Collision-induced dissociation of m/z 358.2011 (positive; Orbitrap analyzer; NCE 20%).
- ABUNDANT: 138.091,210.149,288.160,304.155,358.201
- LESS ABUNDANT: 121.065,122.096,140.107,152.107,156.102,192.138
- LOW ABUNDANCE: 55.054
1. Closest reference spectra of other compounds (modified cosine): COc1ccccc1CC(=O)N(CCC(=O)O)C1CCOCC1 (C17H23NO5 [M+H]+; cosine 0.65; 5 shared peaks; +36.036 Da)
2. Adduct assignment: [M]+
3. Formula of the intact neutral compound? C21H28NO4+
4. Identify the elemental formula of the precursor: C21H28NO4+
5. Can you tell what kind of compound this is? Organic acids and derivatives > Hydroxy acids and derivatives > Beta hydroxy acids and derivatives
6. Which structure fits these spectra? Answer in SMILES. C[N+]1(CC2CC2)C2CC(OC(=O)C(CO)c3ccccc3)CC1C1OC12
7. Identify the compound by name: cimetropium
